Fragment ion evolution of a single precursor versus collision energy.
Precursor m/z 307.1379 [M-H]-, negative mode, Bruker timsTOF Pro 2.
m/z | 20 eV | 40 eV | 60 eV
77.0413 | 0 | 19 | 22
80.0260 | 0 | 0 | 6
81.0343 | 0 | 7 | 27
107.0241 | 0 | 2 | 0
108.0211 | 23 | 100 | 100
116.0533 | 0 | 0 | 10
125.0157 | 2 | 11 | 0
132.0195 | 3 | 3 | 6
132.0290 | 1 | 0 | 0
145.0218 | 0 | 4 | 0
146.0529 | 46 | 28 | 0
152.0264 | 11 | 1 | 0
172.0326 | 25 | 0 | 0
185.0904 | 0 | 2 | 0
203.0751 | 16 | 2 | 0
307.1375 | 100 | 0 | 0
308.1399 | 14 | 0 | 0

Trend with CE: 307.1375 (C15H17F2N4O-) dominant early, 108.0211 (C4H2N3O-) dominant late.
1. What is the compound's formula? C15H18F2N4O
2. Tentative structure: CC(c1ccccc1)N(C)C(=O)Nc1cnn(CC(F)F)c1
